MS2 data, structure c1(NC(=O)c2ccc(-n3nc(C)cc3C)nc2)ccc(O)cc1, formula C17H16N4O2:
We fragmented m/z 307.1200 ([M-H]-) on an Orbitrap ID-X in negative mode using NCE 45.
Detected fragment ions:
(134.0240, 100)
(172.0872, 41) C10H10N3-
(95.0608, 39) C5H7N2-
(106.0292, 9) C6H4NO-
(307.1190, 4) C17H15N4O2-
(78.0342, 3)
